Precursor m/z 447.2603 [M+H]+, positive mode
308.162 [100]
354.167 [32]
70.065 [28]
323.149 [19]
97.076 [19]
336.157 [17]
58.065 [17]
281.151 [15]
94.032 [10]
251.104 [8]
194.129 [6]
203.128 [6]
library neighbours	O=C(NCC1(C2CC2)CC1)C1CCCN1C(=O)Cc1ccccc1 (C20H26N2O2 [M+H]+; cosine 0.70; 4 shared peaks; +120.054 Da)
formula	C24H30N8O
fragments	336.157 C17H18N7O+, 323.149 C16H17N7O+, 308.162 C16H18N7+, 97.076 C5H9N2+, 70.065 C4H8N+
groups	lactam; tertiary amine; pyridine; piperazine; pyrimidine
smiles	CN1CCN(c2ccc(Nc3ncc4cc5n(c4n3)C3(CCCCC3)CNC5=O)nc2)CC1
name	Trilaciclib
instrument	Orbitrap ID-X
collision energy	60% (normalized)
